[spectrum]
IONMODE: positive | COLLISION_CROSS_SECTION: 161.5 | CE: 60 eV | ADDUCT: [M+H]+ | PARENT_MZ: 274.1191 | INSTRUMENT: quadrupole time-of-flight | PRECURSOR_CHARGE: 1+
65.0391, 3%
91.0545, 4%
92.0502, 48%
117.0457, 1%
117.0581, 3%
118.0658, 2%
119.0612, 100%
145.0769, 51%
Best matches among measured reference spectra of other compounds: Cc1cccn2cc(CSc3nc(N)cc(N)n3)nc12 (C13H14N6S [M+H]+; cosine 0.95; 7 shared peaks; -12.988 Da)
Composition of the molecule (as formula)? C14H15N3O3
Q: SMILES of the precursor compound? c1ccn2cc(CNC(=O)C3(C(=O)O)CC3)nc2c1C
What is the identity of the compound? 1-[({8-methylimidazo[1,2-a]pyridin-2-yl}methyl)carbamoyl]cyclopropane-1-carboxylic acid
